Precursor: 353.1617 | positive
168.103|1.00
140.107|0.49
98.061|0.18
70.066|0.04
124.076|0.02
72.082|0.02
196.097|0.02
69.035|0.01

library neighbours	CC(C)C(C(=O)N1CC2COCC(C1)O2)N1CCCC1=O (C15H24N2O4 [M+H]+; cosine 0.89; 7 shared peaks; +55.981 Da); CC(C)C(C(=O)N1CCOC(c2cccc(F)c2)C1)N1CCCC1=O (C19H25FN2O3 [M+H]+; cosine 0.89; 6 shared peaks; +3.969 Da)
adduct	[M+H]+
formula	C19H20N4O3
diagnostic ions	70.066 = pyrrolinium (proline/pyrrolidine immonium)
smiles	O=C(C1CCC(c2nc(-c3cc4ccccc4[nH]3)no2)O1)N1CCCC1
instrument	Bruker timsTOF Pro 2
collision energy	20/40/60 eV combined
